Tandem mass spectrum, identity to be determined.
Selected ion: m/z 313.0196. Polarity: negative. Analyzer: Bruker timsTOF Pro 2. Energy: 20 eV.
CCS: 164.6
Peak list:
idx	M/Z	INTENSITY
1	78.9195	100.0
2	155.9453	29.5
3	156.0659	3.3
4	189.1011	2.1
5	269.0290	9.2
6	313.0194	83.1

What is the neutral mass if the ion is [M-H]-? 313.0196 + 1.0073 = 314.0269 Da.
Allowing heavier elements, C12H15BrN2O3 fits at +0.9 ppm (RDBE 6).
Candidate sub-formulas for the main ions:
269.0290 C11H14BrN2O-, loss of carbon dioxide (CO2)
156.0659 C7H10NO3-, loss of C5H4BrN
155.9453 C5H3BrN-, loss of C7H11NO3
78.9195 Br-, loss of C12H14N2O3; bromide
Which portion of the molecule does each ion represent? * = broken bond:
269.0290 *C(CC(C)C)NC(=O)c1ccncc1Br
156.0659 *C(=O)NC(CC(C)C)C(=O)O
155.9453 *c1ccncc1Br
Verdict: C(C(C)C)C(NC(=O)c1ccncc1Br)C(=O)O (formula C12H15BrN2O3).
